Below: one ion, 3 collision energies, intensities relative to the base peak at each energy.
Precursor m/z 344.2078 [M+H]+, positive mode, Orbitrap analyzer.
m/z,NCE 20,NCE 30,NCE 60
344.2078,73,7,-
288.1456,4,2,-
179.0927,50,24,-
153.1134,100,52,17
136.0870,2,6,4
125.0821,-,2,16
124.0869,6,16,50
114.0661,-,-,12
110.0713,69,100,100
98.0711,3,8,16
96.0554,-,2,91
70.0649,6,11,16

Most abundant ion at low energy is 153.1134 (C7H13N4+); at high energy it is 110.0713 (C5H8N3+).
1. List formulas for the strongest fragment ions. 179.0927 C8H11N4O+, 153.1134 C7H13N4+, 125.0821 C5H9N4+, 124.0869 C6H10N3+, 110.0713 C5H8N3+, 98.0711 C4H8N3+, 96.0554 C4H6N3+, 70.0649 C4H8N+
2. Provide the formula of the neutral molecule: C18H25N5O2
3. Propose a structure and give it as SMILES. C1c2cc(N)nn2CCCN1C(=O)Nc1ccc(OC(C)CC)cc1
